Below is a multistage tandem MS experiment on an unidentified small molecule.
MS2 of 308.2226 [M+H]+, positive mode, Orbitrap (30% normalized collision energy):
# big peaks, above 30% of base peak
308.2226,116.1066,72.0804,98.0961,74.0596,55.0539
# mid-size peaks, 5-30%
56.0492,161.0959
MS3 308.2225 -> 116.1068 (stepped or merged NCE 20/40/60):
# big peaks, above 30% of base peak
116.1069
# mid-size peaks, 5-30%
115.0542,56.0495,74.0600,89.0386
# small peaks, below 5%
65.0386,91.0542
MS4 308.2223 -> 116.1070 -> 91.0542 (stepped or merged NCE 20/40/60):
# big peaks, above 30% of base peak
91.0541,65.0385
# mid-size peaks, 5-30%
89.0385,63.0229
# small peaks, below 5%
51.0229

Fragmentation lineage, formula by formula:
C18H30NO3+ -(C12H16O2)-> C6H14NO+
1. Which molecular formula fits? C18H29NO3
2. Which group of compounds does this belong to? Phenols / Tyrosols and derivatives
3. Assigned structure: c1cc(OCC(O)CNC(C)C)ccc1CCOCC1CC1
4. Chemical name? Levobetaxolol
